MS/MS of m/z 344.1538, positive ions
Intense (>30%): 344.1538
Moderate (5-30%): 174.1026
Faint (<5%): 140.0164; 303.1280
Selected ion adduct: [M+H]+
Exact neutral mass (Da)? 343.1467
Determine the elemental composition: C17H21N5OS
Which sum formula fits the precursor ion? C17H22N5OS+
Proposed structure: Cc1nc(C)c(C(=O)N(C)C2CN(c3cc4c(nn3)CCC4)C2)s1
MS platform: Orbitrap ID-X
Energy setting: NCE 20%
